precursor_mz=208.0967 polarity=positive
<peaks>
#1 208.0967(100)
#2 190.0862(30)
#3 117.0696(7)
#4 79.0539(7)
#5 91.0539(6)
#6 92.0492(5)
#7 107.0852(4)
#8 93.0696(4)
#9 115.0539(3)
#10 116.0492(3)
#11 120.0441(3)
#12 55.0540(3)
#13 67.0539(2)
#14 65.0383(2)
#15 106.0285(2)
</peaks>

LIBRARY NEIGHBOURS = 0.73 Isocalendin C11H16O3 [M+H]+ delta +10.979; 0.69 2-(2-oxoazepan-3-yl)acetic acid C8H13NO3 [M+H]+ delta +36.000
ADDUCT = [M+H]+
CANDIDATE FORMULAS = C9H15F2NS (+0.5 ppm), C11H13NO3 (-0.6 ppm), C5H14N5O2P (+4.4 ppm); 4 CHNOPSFCl formulas within 5 ppm
FORMULA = C11H13NO3
FRAGMENTS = 190.0862 C11H12NO2+, 116.0492 C8H6N+, 92.0492 C6H6N+
GROUPS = carboxylic acid; pyridine
SMILES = C1CCc2cc(C(=O)O)c(=O)[nH]c2CC1
INSTRUMENT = Orbitrap ID-X
COLLISION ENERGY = stepped or merged NCE 15/20/60
